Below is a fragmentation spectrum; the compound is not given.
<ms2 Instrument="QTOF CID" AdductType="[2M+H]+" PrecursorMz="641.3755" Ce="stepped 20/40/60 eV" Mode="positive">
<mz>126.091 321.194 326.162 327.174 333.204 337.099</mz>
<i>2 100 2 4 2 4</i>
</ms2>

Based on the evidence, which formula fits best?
C16H24N4O3
Candidate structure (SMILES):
CNC(=O)C12CCOCC1CN(C(=O)CCc1cncn1C)C2
